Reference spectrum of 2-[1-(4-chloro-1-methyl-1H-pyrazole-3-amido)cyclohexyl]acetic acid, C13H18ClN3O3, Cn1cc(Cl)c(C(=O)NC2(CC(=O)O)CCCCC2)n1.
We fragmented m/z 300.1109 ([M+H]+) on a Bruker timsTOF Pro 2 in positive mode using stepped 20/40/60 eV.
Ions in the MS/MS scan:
Abundant (above 30% of base peak) at m/z 143.0014 [C5H4ClN2O+] 160.0280 [C5H7ClN3O+].
Less abundant (5-30%) at m/z 81.0699 [C6H9+] 123.0806 [C8H11O+].
Low abundance (below 5%) at m/z 79.0542 [C6H7+] 80.0365 [C4H4N2+] 95.0850 [C7H11+] 240.0914 [C11H15ClN3O+] 282.1014 [C13H17ClN3O2+].
